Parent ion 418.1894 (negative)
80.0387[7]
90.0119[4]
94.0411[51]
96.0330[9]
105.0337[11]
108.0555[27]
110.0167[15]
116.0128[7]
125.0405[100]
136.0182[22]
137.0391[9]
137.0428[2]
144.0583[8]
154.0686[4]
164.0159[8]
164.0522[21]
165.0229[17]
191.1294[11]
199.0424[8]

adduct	[M+HCOO]-
formula	C19H24FN5O2
fragments	125.0405 C7H6FO-, 108.0555 C5H6N3-, 94.0411 C4H4N3-
rdbe	10
smiles	c1(N2CCCC(N(C)C(=O)NCc3ccc(OC)c(F)c3)C2)cccnn1
instrument	Bruker timsTOF Pro 2
collision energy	60 eV
ccs	201.1
